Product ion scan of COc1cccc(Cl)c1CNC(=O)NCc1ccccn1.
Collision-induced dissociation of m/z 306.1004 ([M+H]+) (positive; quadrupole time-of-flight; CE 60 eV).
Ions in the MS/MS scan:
Ion m/z: 89.0393 90.0469 91.0549 92.0504 99.0005 109.0769 125.0160
I: 10 4 3 100 6 6 45
assignment: [C7H5+] [C7H6+] [C7H7+] [C6H6N+] [C5H4Cl+] [C6H9N2+] [C7H6Cl+]
Ion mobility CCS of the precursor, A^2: 167.8
